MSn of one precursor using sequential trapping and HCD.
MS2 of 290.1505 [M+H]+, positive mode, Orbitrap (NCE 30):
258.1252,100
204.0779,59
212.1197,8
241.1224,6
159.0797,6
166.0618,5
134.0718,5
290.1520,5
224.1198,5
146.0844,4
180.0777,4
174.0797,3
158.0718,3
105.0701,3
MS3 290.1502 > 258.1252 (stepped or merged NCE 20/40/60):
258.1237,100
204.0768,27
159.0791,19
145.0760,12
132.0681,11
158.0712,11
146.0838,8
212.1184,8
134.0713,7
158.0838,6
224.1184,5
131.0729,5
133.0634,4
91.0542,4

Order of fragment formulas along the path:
C15H20N3O3+ -(CH4O)-> C14H16N3O2+
FORMULA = C15H19N3O3
SMILES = COC1C2CC3CN(c4ncc(C)cc4[N+](=O)[O-])C1C3C2
